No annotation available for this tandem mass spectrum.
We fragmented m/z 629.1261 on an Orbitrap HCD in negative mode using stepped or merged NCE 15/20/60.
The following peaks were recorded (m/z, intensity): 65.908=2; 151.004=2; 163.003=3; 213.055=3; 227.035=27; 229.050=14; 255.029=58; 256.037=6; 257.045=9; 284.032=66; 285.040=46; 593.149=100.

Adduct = [M+Cl]-
Precursor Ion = C27H30ClO15-
Neutral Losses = ClH (hydrogen chloride) to 593.149
Formula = C27H30O15
Smiles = CC1OC(OCC2OC(Oc3c(-c4ccc(O)cc4)oc4cc(O)cc(O)c4c3=O)C(O)C(O)C2O)C(O)C(O)C1O
Name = Nicotiflorin
Reported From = Ginkgo biloba, Camellia sinensis, among others
